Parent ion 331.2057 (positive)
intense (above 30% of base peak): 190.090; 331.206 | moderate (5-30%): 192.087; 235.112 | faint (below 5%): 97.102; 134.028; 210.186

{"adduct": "[M+H]+", "formula": "C16H30N2O3S", "fragments": "235.112 C9H19N2O3S+; 190.090 C8H16NO2S+", "smiles": "C(CCC)C(C(=O)NC1CCCC(C)C1)N1CCCS1(=O)=O", "name": "2-(1,1-dioxo-1lambda6,2-thiazolidin-2-yl)-N-(3-methylcyclohexyl)hexanamide", "instrument": "Bruker timsTOF Pro 2", "collision_energy": "20 eV", "ccs": "182.2"}
